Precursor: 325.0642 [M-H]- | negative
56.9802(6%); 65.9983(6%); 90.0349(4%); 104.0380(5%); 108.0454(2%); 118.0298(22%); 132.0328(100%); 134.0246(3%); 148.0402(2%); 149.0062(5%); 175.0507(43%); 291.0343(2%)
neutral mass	326.0725
candidate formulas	C14H12F2N2O5 (+0.1 ppm), C14H18ClF3OS (-1.3 ppm), C17H14N2O3S (-3.2 ppm), C8H13F2N6O4P (+3.3 ppm), C11H19ClN2O5S (+3.5 ppm); 45 CHNOPSFCl formulas within 5 ppm
formula	C17H14N2O3S
rdbe	12
groups	alcohol, benzene ring, furan, thiophene
smiles	OC(CNc1nc2ccccc2o1)c1ccc(-c2ccco2)s1
instrument	Orbitrap ID-X, MSn scans merged into one pseudo-MS2
collision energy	stepped or merged NCE 20/30/40/60
